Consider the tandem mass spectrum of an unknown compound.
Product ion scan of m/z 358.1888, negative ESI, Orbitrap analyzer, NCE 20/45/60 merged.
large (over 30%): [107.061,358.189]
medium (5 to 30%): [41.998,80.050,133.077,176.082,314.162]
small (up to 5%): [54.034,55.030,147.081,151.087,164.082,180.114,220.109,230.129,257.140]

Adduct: [M-H]-
Formula: C18H25N5O3
Smiles: Cc1noc(C2(C)CCN(C(=O)c3n[nH]c4c3CC(C)OC4C)CC2)n1
